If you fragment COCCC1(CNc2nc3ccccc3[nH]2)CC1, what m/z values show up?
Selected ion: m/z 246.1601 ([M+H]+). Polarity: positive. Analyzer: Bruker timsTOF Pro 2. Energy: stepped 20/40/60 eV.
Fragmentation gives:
79.0552 9 C6H7+
81.0707 13 C6H9+
92.0501 11 C6H6N+
134.0719 100 C7H8N3+
146.0719 14 C8H8N3+
214.1345 30 C13H16N3+
246.1606 74 C14H20N3O+
Ion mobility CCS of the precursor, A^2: 156.4
